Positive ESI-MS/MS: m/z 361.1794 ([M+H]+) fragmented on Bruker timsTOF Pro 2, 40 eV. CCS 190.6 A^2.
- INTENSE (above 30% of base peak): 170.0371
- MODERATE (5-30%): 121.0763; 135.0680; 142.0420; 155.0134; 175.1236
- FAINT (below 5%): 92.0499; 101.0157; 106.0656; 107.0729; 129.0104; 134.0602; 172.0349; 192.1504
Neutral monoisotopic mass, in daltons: 360.1717
Best-matching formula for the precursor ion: C19H26ClN4O+
List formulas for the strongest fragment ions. 175.1236 C11H15N2+; 170.0371 C8H9ClNO+; 142.0420 C7H9ClN+; 121.0763 C7H9N2+; 107.0729 C7H9N+
How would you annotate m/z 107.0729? C7H9N+
Single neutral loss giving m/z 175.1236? C8H11ClN2O
What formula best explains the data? C19H25ClN4O
Compute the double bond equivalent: 9
List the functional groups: methoxy, secondary amine, tertiary amine, pyridine, piperidine, aryl chloride
What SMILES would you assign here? c1nc(OC)c(Cl)cc1C(C)NC1CCN(Cc2ccccn2)CC1
